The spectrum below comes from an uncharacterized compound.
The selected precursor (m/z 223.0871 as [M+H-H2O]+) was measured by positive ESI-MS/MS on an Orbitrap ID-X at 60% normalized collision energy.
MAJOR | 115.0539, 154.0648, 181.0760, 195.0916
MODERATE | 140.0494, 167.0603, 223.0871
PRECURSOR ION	C14H11N2O+
FRAGMENTS	195.0916 C13H11N2+; 181.0760 C12H9N2+; 167.0603 C11H7N2+
FORMULA	C14H12N2O2
NP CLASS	Alkaloids > Tryptophan alkaloids > Carboline alkaloids
NAME	3-(9H-pyrido(3,4-b)indol-1-yl)propanoic acid
SMILES	c1ccc2[nH]c3c(CCC(=O)O)nccc3c2c1
MAIN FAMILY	Simaroubaceae
